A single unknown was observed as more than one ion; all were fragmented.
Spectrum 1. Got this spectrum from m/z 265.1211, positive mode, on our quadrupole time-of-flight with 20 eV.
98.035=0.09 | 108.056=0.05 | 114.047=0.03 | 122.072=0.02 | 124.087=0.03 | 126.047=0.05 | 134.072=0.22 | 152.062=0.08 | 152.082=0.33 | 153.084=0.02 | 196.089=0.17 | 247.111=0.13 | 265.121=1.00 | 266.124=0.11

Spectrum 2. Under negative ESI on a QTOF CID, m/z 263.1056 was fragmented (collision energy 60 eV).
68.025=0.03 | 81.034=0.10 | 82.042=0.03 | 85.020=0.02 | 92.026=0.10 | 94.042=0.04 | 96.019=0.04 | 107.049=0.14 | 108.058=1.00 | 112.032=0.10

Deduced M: 264.1138 from 265.1211 as [M+H]+, 264.1129 from 263.1056 as [M-H]-.
- What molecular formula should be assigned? C11H13FN6O
- Main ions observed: from the [M+H]+ precursor, 247.111 C11H12FN6+, 196.089 C9H11FN3O+, 152.082 C7H10N3O+, 134.072 C7H8N3+, 98.035 C3H4N3O+
- Output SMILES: c1nc(NCC2CCC(c3ncn[nH]3)O2)ncc1F
- What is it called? 5-fluoro-N-{[(2R,5S)-5-(1H-1,2,4-triazol-5-yl)oxolan-2-yl]methyl}pyrimidin-2-amine
